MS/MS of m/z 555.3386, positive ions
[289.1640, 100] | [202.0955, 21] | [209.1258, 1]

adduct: [2M+Na]+
formula: C13H22N4O2
precursor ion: C26H44N8NaO4+
groups: amide; alcohol; tertiary amine; piperidine; pyrazole
smiles: CN(C)C(=O)CC1(O)CCCN(Cc2cc[nH]n2)C1
instrument: Bruker timsTOF Pro 2
collision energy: 20/40/60 eV combined
ccs: 226.1
